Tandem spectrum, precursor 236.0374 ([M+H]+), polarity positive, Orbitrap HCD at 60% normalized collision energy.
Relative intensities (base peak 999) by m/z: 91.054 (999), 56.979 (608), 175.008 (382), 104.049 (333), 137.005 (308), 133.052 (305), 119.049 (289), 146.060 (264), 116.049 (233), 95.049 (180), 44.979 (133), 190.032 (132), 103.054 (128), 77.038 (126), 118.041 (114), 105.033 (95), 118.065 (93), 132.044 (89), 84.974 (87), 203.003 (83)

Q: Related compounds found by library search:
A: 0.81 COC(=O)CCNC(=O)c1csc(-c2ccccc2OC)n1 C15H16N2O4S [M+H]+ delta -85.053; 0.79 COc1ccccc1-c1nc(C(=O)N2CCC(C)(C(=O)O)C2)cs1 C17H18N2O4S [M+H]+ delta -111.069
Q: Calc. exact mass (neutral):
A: 235.0303
Q: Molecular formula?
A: C11H9NO3S
Q: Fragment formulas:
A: 190.032 C10H8NOS+; 175.008 C9H5NOS+; 95.049 C6H7O+; 91.054 C7H7+; 77.038 C6H5+
Q: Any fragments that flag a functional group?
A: 77.038 = phenyl
Q: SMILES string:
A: COc1ccccc1-c1nc(C(=O)O)cs1
Q: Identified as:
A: 2-(2-methoxyphenyl)-1,3-thiazole-4-carboxylic acid
